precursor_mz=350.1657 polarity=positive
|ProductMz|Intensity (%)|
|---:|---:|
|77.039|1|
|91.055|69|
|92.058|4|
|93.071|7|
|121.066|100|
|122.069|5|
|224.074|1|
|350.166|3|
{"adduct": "[M+H]+", "formula": "C16H23N5O2S", "precursor_ion": "C16H24N5O2S+", "fragments": "121.066 C8H9O+; 93.071 C7H9+; 91.055 C7H7+", "diagnostic_ions": "91.055 = benzyl/tropylium", "rdbe": "8", "groups": "amide; methoxy; thioether; benzene ring", "smiles": "COc1ccccc1CN(C)C(=O)CSc1nnnn1CC(C)C", "instrument": "Bruker timsTOF Pro 2", "collision_energy": "20/40/60 eV combined", "ccs": "180.9"}
